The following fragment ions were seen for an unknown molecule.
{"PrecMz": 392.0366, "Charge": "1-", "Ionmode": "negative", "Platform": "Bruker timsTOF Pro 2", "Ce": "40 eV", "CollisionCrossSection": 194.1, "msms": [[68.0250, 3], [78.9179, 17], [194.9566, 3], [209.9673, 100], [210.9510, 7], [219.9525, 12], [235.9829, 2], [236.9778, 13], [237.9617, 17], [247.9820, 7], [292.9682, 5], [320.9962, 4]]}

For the [M-H]- case the neutral comes to 392.0366 + 1.0073 = 393.0439 Da.
Allowing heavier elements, C15H16BrN5O3 fits at +0.6 ppm (RDBE 10).
Peak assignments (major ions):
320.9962 C12H10BrN4O2-, loss of C3H5NO
292.9682 C10H6BrN4O2-, loss of C5H9NO
236.9778 C8H6BrN4-, loss of C7H9NO3
219.9525 C8H3BrN3-, loss of C7H12N2O3
78.9179 Br-, loss of C15H15N5O3; bromide
Q: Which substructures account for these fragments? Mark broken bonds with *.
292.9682 *OCC(=O)Nc1cc(Br)ccc1-n1cncn1
236.9778 *Nc1cc(Br)ccc1-n1cncn1
219.9525 *c1cc(Br)ccc1-n1cncn1
Compound: CC(=O)N1CC(OCC(=O)Nc2cc(Br)ccc2-n2cncn2)C1; Formula: C15H16BrN5O3
